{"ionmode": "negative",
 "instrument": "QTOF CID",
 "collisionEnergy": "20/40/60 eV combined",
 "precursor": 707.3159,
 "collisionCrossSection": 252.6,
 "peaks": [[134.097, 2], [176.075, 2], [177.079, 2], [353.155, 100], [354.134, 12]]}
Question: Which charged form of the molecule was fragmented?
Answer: [2M-H]-
Question: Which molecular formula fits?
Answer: C17H26N2O4S
Question: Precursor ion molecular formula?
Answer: C34H51N4O8S2-
Question: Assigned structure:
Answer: CCC1CCN(S(=O)(=O)N(C)c2cccc(CCC(=O)O)c2)CC1
